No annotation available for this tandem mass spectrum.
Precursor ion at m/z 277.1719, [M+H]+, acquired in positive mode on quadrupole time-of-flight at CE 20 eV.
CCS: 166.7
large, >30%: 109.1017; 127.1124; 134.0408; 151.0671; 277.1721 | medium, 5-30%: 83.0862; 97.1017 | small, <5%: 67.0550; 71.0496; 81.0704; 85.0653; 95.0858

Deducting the [M+H]+ adduct from the precursor gives 277.1719 - 1.0073 = 276.1646 Da.
Mass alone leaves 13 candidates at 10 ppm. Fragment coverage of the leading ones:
C13H22F2N2O2 -1.1 ppm, 51%
C14H26FO2P -3.0 ppm, 51%
C16H21FN2O +3.0 ppm, 100%
C8H20N8O3 -4.4 ppm, 51%
C11H24N4O2S +9.5 ppm, 78%
The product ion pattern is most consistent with C16H21FN2O (mass error +3.0 ppm, RDBE 7).
Interpreting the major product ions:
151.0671 C8H8FN2+, loss of C8H14O
134.0408 C8H5FN+, loss of C8H17NO
127.1124 C8H15O+, loss of C8H7FN2
109.1017 C8H13+, loss of C8H9FN2O
83.0862 C6H11+, loss of C10H11FN2O
Putative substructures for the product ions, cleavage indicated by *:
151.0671 *NCc1cc(C#N)ccc1F
134.0408 *Cc1cc(C#N)ccc1F
127.1124 *C(C)CC1CCOCC1
ID: CC(CC1CCOCC1)NCc1cc(C#N)ccc1F  FORMULA: C16H21FN2O
